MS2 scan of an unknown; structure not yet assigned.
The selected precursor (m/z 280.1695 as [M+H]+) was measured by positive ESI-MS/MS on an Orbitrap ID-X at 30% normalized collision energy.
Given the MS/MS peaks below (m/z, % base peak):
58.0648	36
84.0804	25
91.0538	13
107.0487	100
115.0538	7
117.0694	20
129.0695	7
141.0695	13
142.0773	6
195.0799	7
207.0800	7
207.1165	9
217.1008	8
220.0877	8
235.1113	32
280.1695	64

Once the [M+H]+ adduct is accounted for, M = 280.1695 - 1.0073 = 279.1622 Da.
Within 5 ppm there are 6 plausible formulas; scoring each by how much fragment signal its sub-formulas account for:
C19H21NO -0.3 ppm, 97%
C9H19F2N7O +1.1 ppm, 50%
C16H22FNO2 -4.4 ppm, 72%
The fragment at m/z 235.1113 argues against C16H22FNO2, since only C19H21NO gives a fit, namely C17H15O+.
Fragment-based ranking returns C19H21NO; error = -0.3 ppm, RDBE = 10.
Interpretation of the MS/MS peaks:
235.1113 C17H15O+, loss of dimethylamine or ethylamine (C2H7N)
117.0694 C9H9+, loss of C10H13NO
107.0487 C7H7O+, loss of C12H15N
84.0804 C5H10N+, loss of C14H12O
58.0648 C3H8N+, loss of C16H14O; dimethyliminium
Proposed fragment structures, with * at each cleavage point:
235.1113 *CCC=C1c2ccccc2COc2ccccc21
58.0648 *CN(C)C
We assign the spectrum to doxepin, formula C19H21NO, SMILES C1Oc2ccccc2C(=CCCN(C)C)c2ccccc21.
What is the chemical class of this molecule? Dibenzoxepines
